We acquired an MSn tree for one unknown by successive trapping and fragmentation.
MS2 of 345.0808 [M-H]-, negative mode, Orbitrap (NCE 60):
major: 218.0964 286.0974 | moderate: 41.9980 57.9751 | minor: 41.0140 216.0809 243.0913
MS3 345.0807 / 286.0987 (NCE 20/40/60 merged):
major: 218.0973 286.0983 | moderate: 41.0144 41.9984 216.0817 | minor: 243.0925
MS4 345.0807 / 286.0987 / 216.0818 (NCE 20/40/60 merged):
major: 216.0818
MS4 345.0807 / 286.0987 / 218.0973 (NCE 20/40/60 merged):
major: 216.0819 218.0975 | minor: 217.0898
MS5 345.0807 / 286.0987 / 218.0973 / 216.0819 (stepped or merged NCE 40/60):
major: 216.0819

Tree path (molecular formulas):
C19H13N4OS-, minus CHNS gives C18H12N3O-, minus C2H2N2O gives C16H10N-
C19H13N4OS-, minus CHNS gives C18H12N3O-, minus C2N2O gives C16H12N-, minus H2 gives C16H10N-
- Deduce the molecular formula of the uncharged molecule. C19H14N4OS
- What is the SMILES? Cc1ccccc1-c1cc(C(=O)Nc2nncs2)c2ccccc2n1
